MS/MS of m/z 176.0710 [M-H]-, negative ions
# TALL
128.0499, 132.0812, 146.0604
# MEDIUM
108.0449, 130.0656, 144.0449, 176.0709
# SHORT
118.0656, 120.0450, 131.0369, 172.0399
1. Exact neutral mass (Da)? 177.0790
2. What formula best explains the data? C10H11NO2
3. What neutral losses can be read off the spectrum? CH2O (formaldehyde) to 146.0604; CO2 (carbon dioxide) to 132.0812
4. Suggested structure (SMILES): O=C(O)c1ccnc2c1CCCC2
5. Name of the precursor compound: 5,6,7,8-Tetrahydroquinoline-4-carboxylic acid
6. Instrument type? Orbitrap ID-X
7. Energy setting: 30% (normalized)
